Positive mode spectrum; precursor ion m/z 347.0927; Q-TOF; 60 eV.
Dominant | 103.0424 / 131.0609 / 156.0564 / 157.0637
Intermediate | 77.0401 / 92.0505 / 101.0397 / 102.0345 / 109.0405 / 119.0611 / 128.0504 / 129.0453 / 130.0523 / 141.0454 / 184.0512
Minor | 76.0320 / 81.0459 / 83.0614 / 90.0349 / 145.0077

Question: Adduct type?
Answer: [M+H]+
Question: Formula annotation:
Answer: C14H14N6O3S
Question: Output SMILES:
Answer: NC(=O)c1ccn(-c2ccccc2NS(=O)(=O)c2cnn(C)c2)n1
Question: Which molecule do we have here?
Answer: 1-[2-(1-methyl-1H-pyrazole-4-sulfonamido)phenyl]-1H-pyrazole-3-carboxamide
